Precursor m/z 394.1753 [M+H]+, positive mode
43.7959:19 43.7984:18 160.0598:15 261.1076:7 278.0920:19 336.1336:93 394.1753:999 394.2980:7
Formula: C22H23N3O4
Precursor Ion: C22H24N3O4+
Class: Benzodiazines
Smiles: C#Cc1cccc(Nc2ncnc3cc(OCCOC)c(OCCOC)cc23)c1
Name: Erlotinib
Instrument: Orbitrap ID-X
Collision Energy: NCE 20
